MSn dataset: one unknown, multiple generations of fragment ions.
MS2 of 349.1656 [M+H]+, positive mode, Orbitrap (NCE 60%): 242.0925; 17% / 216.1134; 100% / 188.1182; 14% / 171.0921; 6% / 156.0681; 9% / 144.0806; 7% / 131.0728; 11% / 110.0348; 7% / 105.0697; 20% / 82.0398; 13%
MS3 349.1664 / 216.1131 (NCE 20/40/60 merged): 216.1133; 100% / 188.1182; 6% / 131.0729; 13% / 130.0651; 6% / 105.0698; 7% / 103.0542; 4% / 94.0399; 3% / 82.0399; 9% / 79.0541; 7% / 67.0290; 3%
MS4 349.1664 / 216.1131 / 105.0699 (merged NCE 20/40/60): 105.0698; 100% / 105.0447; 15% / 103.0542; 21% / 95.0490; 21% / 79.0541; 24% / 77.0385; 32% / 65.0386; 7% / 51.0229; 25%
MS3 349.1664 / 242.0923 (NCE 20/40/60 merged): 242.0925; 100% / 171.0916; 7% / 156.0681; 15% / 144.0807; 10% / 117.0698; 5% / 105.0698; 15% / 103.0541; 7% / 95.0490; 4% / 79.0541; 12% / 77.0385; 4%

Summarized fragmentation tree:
C20H21N4O2+, minus C8H7NO gives C12H14N3O+, minus C4H5N3O gives C8H9+
C20H21N4O2+, minus C7H9N gives C13H12N3O2+
Question: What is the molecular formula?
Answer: C20H20N4O2
Question: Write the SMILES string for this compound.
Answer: Cc1cccc(NC(=O)Nc2nccn(-c3cc(C)cc(C)c3)c2=O)c1
